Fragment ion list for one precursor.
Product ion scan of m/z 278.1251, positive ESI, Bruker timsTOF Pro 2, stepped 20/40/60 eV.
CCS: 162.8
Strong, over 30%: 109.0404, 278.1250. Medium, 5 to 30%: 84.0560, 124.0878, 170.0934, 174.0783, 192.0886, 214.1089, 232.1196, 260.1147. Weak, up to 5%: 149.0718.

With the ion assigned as [M+H]+, the free molecule has mass 278.1251 - 1.0073 = 277.1178.
Of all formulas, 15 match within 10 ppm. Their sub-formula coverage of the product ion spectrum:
C12H15N5O3 +1.2 ppm, 100%
C9H16FN5O4 -2.9 ppm, 98%
C7H16ClN9O +4.3 ppm, 88%
C10H20N3O4P -4.8 ppm, 100%
C10H12FN9 -7.7 ppm, 81%
Rather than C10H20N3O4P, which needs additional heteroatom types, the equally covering C12H15N5O3 is selected (+1.2 ppm, RDBE 8).
Diagnostic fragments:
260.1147 C12H14N5O2+, loss of water (H2O)
232.1196 C11H14N5O+, loss of formic acid (or H2O + CO) (CH2O2)
174.0783 C8H8N5+, loss of C4H8O3
170.0934 C7H12N3O2+, loss of C5H4N2O
124.0878 C6H10N3+, loss of C6H6N2O3
109.0404 C5H5N2O+, loss of C7H11N3O2
84.0560 C3H6N3+, loss of C9H10N2O3
Q: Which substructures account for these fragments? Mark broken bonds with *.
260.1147 *C(=O)C(C)(C)n1ccc(NC(=O)c2cc(C)[nH]n2)n1
232.1196 *C(C)(C)n1ccc(NC(=O)c2cc(C)[nH]n2)n1
170.0934 *Nc1ccn(C(C)(C)C(=O)O)n1
124.0878 *Nc1ccn(C(*)(C)C)n1
The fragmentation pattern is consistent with Cc1cc(C(=O)Nc2ccn(C(C)(C)C(=O)O)n2)n[nH]1, formula C12H15N5O3.
